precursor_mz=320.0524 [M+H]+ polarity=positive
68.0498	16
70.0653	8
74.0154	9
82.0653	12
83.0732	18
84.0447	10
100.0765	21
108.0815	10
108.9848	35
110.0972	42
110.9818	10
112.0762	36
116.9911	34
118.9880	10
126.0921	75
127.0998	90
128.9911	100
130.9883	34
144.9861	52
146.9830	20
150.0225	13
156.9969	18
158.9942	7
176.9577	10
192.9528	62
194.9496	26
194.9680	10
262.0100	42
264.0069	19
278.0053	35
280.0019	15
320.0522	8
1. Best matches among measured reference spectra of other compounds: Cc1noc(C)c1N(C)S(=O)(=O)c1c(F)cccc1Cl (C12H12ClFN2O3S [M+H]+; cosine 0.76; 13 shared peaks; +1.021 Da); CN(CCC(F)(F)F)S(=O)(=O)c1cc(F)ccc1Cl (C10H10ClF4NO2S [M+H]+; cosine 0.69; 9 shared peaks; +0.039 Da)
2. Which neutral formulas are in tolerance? C13H15ClFNO3S (+1.9 ppm), C15H14NO3PS (+6.0 ppm), C11H14ClF4NOS (+9.6 ppm); 76 CHNOPSFCl formulas within 10 ppm
3. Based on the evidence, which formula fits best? C13H15ClFNO3S
4. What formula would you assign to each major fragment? 278.0053 C10H10ClFNO3S+; 262.0100 C10H10ClFNO2S+; 192.9528 C6H3ClFO2S+; 128.9911 C6H3ClF+; 127.0998 C7H13NO+; 126.0921 C7H12NO+; 112.0762 C6H10NO+; 110.0972 C7H12N+
5. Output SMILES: C=CCOC1CCN(S(=O)(=O)c2c(F)cccc2Cl)C1
6. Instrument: Bruker timsTOF Pro 2
7. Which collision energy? stepped 20/40/60 eV
8. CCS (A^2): 161.4
